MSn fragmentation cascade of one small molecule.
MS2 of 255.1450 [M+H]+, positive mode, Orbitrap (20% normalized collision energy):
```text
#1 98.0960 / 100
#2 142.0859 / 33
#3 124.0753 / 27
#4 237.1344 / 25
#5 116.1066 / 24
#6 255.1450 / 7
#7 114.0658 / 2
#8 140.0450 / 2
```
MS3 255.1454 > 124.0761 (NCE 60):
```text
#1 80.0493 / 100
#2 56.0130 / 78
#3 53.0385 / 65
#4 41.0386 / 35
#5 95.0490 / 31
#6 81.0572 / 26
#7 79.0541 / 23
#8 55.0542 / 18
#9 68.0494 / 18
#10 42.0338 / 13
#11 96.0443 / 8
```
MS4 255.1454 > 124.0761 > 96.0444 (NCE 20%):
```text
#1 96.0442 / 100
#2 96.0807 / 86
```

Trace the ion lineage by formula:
C11H19N4O3+ -(C4H9N3O2)-> C7H10NO+ -(C2H4)-> C5H6NO+
formula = C11H18N4O3
smiles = Cc1nc(CNC(=O)N2CCCC(C)(O)C2)no1
